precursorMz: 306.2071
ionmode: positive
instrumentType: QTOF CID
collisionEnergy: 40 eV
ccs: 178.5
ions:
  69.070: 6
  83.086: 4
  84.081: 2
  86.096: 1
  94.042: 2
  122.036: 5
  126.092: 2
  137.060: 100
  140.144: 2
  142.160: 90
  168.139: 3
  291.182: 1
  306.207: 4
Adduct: [M+H]+
Neutral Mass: 305.1991
Fragments: 142.160 C9H20N+; 137.060 C8H9O2+; 69.070 C5H9+
Formula: C18H27NO3
Rdbe: 6
Smiles: COc1ccc(CC(=O)N2CCCC(C(C)(C)C)C2)cc1O
